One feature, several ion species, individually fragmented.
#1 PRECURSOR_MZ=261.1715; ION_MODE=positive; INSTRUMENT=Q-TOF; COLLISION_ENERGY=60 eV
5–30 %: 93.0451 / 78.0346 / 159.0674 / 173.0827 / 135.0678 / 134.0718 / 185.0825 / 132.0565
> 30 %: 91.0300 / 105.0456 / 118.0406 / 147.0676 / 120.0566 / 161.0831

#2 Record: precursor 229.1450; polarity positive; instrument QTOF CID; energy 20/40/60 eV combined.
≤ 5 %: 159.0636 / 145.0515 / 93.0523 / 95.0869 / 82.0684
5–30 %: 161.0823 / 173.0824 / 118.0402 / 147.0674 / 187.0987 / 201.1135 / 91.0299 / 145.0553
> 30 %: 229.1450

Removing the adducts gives 260.1642 from 261.1715 as [M+H]+, 260.1639 from 229.1450 as [M+H-CH3OH]+.
MolecularFormula: C14H20N4O
MS2 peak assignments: from the [M+H-CH3OH]+ precursor, 187.0987 C10H11N4+; 173.0824 C9H9N4+; 161.0823 C8H9N4+; 147.0674 C7H7N4+; 118.0402 C6H4N3+
What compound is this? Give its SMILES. COCC1CCCN(c2nc(C)cc(C#N)n2)CC1
